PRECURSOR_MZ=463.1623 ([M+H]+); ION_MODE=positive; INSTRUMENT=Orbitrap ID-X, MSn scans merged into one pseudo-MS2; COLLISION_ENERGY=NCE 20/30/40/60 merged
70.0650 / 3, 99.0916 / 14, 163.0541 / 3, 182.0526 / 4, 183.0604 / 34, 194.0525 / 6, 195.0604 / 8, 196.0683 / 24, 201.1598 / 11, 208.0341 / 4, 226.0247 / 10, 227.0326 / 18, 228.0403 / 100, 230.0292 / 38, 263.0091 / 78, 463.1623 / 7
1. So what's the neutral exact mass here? 462.1544
2. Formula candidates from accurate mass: C17H28ClN6O5P (+0.6 ppm), C24H28ClFN2O2S (+1.3 ppm), C13H29F2N8O2PS2 (-2.2 ppm), C24H22N4O6 (+2.4 ppm), C18H30ClF3N2O4S (-3.6 ppm); 143 CHNOPSFCl formulas within 5 ppm
3. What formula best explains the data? C24H28ClFN2O2S
4. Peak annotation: 263.0091 C14H9ClFS+, 230.0292 C14H8ClF+, 228.0403 C14H9FS+, 227.0326 C14H8FS+, 196.0683 C14H9F+
5. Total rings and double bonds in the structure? 11
6. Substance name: 1-(2-Chloro-7-fluoro-10,11-dihydrodibenzo(b,f)thiepin-10-yl)-4-(2-(1,3-dioxan-2-yl)ethyl)piperazine
7. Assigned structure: Fc1ccc2c(c1)Sc1ccc(Cl)cc1CC2N1CCN(CCC2OCCCO2)CC1
